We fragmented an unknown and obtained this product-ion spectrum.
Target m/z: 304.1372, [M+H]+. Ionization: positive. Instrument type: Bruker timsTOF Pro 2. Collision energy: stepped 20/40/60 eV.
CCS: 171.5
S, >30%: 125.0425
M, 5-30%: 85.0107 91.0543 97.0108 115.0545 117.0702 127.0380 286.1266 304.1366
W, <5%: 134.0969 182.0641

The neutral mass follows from [M+H]+ as 304.1372 - 1.0073 = 303.1299 Da.
10 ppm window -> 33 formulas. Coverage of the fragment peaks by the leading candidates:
C17H21NO2S +2.1 ppm, 97%
C10H18FN7OS +7.1 ppm, 97%
C12H19F2N5S -9.9 ppm, 84%
Candidate C17H21NO2S preferred (+2.1 ppm, RDBE 8); candidates such as C10H18FN7OS achieve the same coverage only with more heteroatom kinds.
Assigned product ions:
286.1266 C17H20NOS+, loss of water (H2O)
182.0641 C9H12NOS+, loss of C8H10O
125.0425 C7H9S+, loss of C10H13NO2
117.0702 C9H9+, loss of C8H13NO2S
115.0545 C9H7+, loss of C8H15NO2S
91.0543 C7H7+, loss of C10H15NO2S; benzyl/tropylium
85.0107 C4H5S+, loss of C13H17NO2
Annotation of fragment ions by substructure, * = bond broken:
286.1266 *C(CNC(=O)C(C)(C)c1cccs1)Cc1ccccc1
182.0641 *CNC(=O)C(C)(C)c1cccs1
125.0425 *C(C)(C)c1cccs1
117.0702 *CC(*)Cc1ccccc1
The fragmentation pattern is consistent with CC(C)(C(=O)NCC(O)Cc1ccccc1)c1cccs1, formula C17H21NO2S.
